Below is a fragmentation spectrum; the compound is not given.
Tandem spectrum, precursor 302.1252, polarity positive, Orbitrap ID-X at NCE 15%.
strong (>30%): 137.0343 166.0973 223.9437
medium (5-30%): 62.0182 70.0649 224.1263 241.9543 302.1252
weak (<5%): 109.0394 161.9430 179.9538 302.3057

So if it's [M+H]+, the molecule itself is 302.1252 - 1.0073 = 301.1179 Da.
Candidate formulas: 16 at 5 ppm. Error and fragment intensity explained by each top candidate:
C14H15N5O3 +1.4 ppm, 74%
C11H16FN5O4 -2.4 ppm, 74%
C12H20N3O4P -4.0 ppm, 70%
C9H16ClN9O +4.3 ppm, 74%
Rather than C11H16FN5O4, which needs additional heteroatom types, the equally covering C14H15N5O3 is selected (+1.4 ppm, RDBE 10).
Fragment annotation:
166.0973 C8H12N3O+, loss of C6H4N2O2
137.0343 C6H5N2O2+, loss of C8H11N3O
70.0649 C4H8N+, loss of C10H8N4O3; pyrrolinium (proline/pyrrolidine immonium)
Fragment-to-structure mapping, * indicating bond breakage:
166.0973 *N1CCC(Oc2cnccn2)C1
137.0343 *C(=O)Cn1ncccc1=O
70.0649 *C1CCN(*)C1
Annotation: O=C(Cn1ncccc1=O)N1CCC(Oc2cnccn2)C1, C14H15N5O3
